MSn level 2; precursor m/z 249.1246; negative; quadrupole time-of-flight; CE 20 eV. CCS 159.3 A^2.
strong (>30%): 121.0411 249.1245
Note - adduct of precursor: [M-H]-. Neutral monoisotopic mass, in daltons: 250.1317. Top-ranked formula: C13H18N2O3. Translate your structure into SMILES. CCC(CC)(CNC(=O)c1ccncc1)C(=O)O. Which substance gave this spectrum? 2-ethyl-2-{[(pyridin-4-yl)formamido]methyl}butanoic acid.
